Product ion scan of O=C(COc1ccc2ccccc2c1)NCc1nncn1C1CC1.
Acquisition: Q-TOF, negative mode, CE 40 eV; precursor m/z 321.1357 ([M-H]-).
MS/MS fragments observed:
81.0452	51
115.0547	23	C9H7-
142.0644	77
143.0504	999	C10H7O-
223.0991	84
Collision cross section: 175.5
